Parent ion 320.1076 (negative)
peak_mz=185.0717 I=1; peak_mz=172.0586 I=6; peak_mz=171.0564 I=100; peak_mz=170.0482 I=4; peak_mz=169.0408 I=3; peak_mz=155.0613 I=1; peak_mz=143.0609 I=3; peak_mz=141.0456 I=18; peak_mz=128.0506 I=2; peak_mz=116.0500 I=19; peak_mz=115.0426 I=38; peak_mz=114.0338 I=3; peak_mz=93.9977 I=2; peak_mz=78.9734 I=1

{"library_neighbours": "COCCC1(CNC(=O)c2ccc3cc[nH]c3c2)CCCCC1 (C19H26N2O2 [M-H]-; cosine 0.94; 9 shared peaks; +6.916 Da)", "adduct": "[M-H]-", "neutral_mass": "321.1147", "candidate_formulas": "C15H19N3O3S (+0.5 ppm), C13H21F2N3S2 (+1.2 ppm), C11H22ClF2NO5 (-1.8 ppm), C11H20F4NO3P (+9.9 ppm); 52 CHNOPSFCl formulas within 10 ppm", "formula": "C15H19N3O3S", "fragments": "171.0564 C10H7N2O-; 141.0456 C9H5N2-; 116.0500 C8H6N-; 115.0426 C8H5N-", "smiles": "CS(=O)(=O)N1CCCC1CNC(=O)c1ccc2[nH]ccc2c1", "name": "N-{[(2R)-1-methanesulfonylpyrrolidin-2-yl]methyl}-1H-indole-5-carboxamide", "instrument": "Bruker timsTOF Pro 2", "collision_energy": "60 eV", "ccs": "177.5"}
